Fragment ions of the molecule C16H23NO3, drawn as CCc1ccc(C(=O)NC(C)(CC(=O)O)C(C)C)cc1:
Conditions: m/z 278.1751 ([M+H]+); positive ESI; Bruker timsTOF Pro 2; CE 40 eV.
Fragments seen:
| Product m/z | Abundance |
| :--- | :--- |
| 151.0972 | 15 |
| 133.0648 | 100 |
| 111.0815 | 16 |
| 105.0705 | 43 |
| 87.0811 | 15 |
| 86.0970 | 8 |
| 77.0381 | 21 |
